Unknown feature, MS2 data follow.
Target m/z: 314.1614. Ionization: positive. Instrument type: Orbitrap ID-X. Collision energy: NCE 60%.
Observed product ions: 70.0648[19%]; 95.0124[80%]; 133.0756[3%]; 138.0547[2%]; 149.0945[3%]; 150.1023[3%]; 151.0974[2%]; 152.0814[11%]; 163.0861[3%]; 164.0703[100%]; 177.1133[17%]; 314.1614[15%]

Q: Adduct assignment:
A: [M+H]+
Q: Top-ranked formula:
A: C16H19N5O2
Q: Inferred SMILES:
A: C1=NC(N2CCN(C(=O)c3ccco3)CC2)=CC2=NCC(C)N12
Q: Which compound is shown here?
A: 1-(FURAN-2-CARBONYL)-4-{3-METHYL-2H,3H-IMIDAZO[1,2-C]PYRIMIDIN-7-YL}PIPERAZINE
